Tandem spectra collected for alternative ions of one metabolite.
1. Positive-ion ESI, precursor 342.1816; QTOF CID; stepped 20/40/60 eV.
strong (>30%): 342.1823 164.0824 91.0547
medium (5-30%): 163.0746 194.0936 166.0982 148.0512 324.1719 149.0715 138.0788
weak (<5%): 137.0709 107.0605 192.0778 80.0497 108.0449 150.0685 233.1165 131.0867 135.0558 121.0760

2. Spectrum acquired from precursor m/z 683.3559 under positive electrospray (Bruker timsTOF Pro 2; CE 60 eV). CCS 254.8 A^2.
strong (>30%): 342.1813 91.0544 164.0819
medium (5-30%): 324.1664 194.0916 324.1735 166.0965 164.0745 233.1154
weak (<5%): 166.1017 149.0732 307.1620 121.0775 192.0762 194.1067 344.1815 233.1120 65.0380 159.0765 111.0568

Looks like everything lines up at 341.1743 from 342.1816 as [M+H]+, 341.1743 from 683.3559 as [2M+H]+ neutral.
{"formula": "C19H23N3O3", "fragments": "from the [2M+H]+ precursor, 149.0732 C8H9N2O+, 121.0775 C7H9N2+, 91.0544 C7H7+", "smiles": "Cn1nc2c(cc1=O)CN(C(=O)C(C)(O)CCc1ccccc1)CC2"}
